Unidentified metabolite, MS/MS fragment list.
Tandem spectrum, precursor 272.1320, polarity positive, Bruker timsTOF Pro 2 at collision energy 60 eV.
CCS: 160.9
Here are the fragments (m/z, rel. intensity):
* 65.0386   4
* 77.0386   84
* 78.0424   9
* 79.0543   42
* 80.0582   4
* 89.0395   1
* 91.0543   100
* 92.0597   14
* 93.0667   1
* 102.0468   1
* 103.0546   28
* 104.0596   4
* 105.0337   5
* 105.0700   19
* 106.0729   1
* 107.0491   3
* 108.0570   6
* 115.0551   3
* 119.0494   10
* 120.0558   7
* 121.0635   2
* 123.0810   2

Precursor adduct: [M+H]+. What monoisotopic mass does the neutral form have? 271.1242. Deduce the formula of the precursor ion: C13H22NO3S+. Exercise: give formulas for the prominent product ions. 103.0546 C8H7+; 91.0543 C7H7+; 77.0386 C6H5+. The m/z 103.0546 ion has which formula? C8H7+. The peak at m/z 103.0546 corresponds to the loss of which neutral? C5H15NO3S. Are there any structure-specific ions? 77.0386 = phenyl. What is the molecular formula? C13H21NO3S. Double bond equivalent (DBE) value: 4. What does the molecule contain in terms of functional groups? methoxy; sulfonamide; benzene ring. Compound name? 2-methoxy-4,5-dimethyl-N-(2-methylpropyl)benzene-1-sulfonamide. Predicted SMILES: COc1cc(C)c(C)cc1S(=O)(=O)NCC(C)C.
